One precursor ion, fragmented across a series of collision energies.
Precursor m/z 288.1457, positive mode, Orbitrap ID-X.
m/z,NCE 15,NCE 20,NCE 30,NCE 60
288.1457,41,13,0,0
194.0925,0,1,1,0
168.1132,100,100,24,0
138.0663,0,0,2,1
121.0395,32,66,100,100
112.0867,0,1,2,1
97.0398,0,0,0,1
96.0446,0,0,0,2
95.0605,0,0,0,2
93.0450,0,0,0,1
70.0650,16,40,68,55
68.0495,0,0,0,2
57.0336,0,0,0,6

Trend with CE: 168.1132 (C8H14N3O+) dominant early, 121.0395 (C6H5N2O+) dominant late.
Adduct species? [M+H]+
What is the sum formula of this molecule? C14H17N5O2
Best-matching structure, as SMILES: CCc1nc(C2CCCN2C(=O)Nc2ccncc2)no1
